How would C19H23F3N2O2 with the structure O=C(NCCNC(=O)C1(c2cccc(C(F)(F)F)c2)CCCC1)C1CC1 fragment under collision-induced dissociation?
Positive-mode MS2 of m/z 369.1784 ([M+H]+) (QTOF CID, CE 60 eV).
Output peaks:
30-100%: 159.042 [C8H6F3+] | 5-30%: 109.045 [C7H6F+] | 0-5%: 112.076 [C6H10NO+],185.058 [C10H8F3+],213.089 [C12H12F3+]
Collision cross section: 189.2
